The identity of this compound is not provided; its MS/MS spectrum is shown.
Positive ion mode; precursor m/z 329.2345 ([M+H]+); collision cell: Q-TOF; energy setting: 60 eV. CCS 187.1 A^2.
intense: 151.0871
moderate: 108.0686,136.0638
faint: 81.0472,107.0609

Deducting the [M+H]+ adduct from the precursor gives 329.2345 - 1.0073 = 328.2272 Da.
Considering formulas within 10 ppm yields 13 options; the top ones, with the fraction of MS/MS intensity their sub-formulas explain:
C16H29FN4O2 -0.7 ppm, 98%
C17H33N2O2P -2.3 ppm, 100%
C19H28N4O +2.8 ppm, 98%
Fragment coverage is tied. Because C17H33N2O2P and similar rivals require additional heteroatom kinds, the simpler C19H28N4O is chosen (+2.8 ppm; RDBE 8).
Assign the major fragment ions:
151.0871 C8H11N2O+, loss of C11H18N2
136.0638 C7H8N2O+, loss of C12H21N2
108.0686 C6H8N2+, loss of C13H21N2O
Possible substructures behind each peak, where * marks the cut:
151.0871 *C(=O)c1cc(C(C)C)n(C)n1
Pretty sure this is c1(C(C)C)cc(C(=O)NC(C)C(c2ccccc2)N(C)C)nn1C - formula checks out as C19H28N4O.
